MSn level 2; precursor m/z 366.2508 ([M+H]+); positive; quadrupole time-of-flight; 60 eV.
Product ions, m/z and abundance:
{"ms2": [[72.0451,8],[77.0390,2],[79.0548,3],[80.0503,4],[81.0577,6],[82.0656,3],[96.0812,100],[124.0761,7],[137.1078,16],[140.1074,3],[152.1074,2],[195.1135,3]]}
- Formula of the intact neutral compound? C18H31N5O3
- Predicted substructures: amide, alcohol, urea, piperidine, pyrazole
- Output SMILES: Cc1nn(C)c(C)c1CCNC(=O)N1CCCC(O)(CC(=O)N(C)C)C1
